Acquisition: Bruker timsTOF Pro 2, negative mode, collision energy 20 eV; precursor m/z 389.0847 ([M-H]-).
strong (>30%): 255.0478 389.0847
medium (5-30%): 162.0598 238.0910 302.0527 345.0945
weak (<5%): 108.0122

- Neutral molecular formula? C15H22N2O6S2
- Elucidated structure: Cc1c(C(=O)O)cccc1S(=O)(=O)N1CCCC(S(=O)(=O)N(C)C)C1
- Can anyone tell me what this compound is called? 3-{[3-(dimethylsulfamoyl)piperidin-1-yl]sulfonyl}-2-methylbenzoic acid
